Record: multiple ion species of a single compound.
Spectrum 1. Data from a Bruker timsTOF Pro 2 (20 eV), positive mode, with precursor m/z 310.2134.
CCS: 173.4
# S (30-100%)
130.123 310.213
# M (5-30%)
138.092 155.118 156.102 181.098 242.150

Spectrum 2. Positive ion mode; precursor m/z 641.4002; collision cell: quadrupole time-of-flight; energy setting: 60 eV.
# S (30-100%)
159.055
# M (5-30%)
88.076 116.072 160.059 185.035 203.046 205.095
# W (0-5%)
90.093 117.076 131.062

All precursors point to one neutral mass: 309.2061 from 310.2134 as [M+H]+, 309.2055 from 641.4002 as [2M+Na]+.
Question: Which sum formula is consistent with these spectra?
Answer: C16H27N3O3
Question: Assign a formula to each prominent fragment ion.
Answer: from the [M+H]+ precursor, 242.150 C11H20N3O3+; 181.098 C9H13N2O2+; 156.102 C8H14NO2+; 155.118 C8H15N2O+; 130.123 C7H16NO+
Question: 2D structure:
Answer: C(NC(=O)N1CCOC(C)(CC)C1)C(C)c1c(C)noc1C
